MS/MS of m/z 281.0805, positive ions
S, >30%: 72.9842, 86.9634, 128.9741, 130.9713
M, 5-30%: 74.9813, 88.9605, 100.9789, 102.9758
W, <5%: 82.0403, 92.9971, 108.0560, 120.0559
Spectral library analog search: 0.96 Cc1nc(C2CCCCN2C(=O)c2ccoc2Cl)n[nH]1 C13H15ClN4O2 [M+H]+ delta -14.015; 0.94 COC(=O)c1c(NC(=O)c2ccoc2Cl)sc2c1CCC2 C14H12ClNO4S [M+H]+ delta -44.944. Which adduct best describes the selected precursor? [M+H]+. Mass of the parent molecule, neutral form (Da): 280.0727. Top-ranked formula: C12H13ClN4O2. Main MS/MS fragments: 128.9741 C5H2ClO2+, 108.0560 C5H6N3+, 100.9789 C4H2ClO+, 72.9842 C3H2Cl+. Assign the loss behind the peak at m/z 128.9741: C7H12N4. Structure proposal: O=C(c1ccoc1Cl)N1CCCCC1c1nc[nH]n1. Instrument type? Bruker timsTOF Pro 2. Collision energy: 60 eV. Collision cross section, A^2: 157.3.
